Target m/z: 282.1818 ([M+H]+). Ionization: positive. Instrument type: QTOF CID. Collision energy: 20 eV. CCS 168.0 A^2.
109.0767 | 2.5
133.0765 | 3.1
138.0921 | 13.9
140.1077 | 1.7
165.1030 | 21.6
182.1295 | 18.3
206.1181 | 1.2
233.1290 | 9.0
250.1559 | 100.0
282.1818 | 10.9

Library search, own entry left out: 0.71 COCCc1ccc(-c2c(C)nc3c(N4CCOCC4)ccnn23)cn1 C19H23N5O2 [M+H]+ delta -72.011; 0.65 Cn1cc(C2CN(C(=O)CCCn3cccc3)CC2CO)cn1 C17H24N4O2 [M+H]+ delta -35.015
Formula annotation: C14H23N3O3
Precursor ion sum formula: C14H24N3O3+
What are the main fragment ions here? 250.1559 C13H20N3O2+, 233.1290 C13H17N2O2+, 182.1295 C9H16N3O+, 165.1030 C9H13N2O+, 138.0921 C8H12NO+, 133.0765 C8H9N2+
Propose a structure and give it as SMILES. COC(CN1CCC(c2noc(C3CC3)n2)CC1)OC
